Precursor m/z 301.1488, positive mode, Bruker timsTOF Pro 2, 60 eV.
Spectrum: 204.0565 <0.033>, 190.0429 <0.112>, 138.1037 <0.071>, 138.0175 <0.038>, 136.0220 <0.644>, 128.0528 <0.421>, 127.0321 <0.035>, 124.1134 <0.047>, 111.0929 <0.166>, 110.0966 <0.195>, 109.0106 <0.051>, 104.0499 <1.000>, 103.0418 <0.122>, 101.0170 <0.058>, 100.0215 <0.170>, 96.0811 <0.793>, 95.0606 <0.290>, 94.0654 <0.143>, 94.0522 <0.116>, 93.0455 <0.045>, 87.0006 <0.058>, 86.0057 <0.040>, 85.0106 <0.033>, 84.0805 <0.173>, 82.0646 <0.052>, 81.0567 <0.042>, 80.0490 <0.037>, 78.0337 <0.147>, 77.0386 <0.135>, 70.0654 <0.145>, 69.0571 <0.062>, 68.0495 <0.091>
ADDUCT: [M+H]+
FORMULA: C16H20N4S
NAME: 1'-(3-phenyl-1,2,4-thiadiazol-5-yl)-1,3'-bipyrrolidine
SMILES: c1ccc(-c2nsc(N3CCC(N4CCCC4)C3)n2)cc1
